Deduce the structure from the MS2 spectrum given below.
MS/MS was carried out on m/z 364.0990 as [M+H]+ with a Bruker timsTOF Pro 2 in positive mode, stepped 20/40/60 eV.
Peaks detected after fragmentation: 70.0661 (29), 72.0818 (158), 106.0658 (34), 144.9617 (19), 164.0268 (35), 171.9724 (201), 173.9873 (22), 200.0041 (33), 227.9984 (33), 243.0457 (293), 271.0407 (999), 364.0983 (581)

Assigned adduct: [M+H]+. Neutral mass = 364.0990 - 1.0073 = 363.0917 Da.
formula_candidates=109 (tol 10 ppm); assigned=C18H19Cl2N3O; error=+3.3 ppm; rdbe=10
Annotated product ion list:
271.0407 C12H13Cl2N2O+, loss of C6H7N
243.0457 C11H13Cl2N2+, loss of C7H7NO
171.9724 C7H4Cl2N+, loss of C11H16N2O
164.0268 C9H7ClN+, loss of C9H13ClN2O
72.0818 C4H10N+, loss of C14H10Cl2N2O
Spectrum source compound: C1CN(c2ccc(Cl)cc2Cl)C(=O)C1N(C)CCc1ccccn1, C18H19Cl2N3O.
